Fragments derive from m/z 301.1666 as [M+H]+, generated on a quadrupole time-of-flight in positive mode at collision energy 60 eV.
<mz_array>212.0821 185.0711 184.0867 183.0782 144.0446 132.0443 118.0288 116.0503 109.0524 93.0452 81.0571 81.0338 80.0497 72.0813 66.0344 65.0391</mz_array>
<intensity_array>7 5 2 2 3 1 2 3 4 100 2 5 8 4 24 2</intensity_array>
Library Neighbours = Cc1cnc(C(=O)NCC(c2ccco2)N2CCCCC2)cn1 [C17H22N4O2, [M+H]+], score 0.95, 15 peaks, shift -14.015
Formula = C16H20N4O2
Rdbe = 9
Groups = amide, tertiary amine, pyrrolidine, furan
Smiles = Cc1cnc(C(=O)NCC(c2ccco2)N2CCCC2)cn1
